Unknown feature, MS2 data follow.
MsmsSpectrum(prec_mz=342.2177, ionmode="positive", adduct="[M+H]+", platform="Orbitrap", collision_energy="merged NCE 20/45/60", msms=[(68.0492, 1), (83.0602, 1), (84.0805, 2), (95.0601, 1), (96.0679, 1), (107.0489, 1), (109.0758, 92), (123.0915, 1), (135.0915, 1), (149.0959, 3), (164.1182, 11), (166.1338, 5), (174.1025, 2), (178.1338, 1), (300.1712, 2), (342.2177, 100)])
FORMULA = C20H27N3O2
SMILES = CC(C)c1ccc(OCC(=O)N2CCC(c3cncn3C)CC2)cc1
